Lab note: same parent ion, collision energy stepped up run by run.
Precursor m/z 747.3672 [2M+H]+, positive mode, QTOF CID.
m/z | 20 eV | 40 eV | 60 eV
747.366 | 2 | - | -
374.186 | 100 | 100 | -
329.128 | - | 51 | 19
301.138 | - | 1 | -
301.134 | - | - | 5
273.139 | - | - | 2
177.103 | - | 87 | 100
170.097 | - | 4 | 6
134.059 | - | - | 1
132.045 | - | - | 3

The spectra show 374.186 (C23H24N3O2+) as the strongest signal at low energy, with 177.103 (C10H13N2O+) taking its place at high energy.
- What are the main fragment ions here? 374.186 C23H24N3O2+; 329.128 C21H17N2O2+; 177.103 C10H13N2O+
- Formula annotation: C23H23N3O2
- Output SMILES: CN(C)C(=O)c1cccc(NCC(=O)Nc2ccccc2-c2ccccc2)c1
